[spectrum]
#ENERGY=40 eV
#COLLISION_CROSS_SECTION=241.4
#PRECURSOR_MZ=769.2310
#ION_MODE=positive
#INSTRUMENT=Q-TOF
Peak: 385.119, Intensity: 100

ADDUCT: [2M+H]+
NEUTRAL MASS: 384.1110
FORMULA: C23H16N2O4
PRECURSOR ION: C46H33N4O8+
